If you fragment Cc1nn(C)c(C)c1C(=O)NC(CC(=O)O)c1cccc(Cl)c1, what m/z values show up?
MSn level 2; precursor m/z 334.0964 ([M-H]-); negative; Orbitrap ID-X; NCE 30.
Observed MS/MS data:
- DOMINANT, >30%: 152.0821 [C7H10N3O-]
- INTERMEDIATE, 5-30%: 41.9980 [CNO-] 140.0458 334.0954 [C16H17ClN3O3-]
- MINOR, <5%: 59.0131 [C2H3O2-] 181.0051
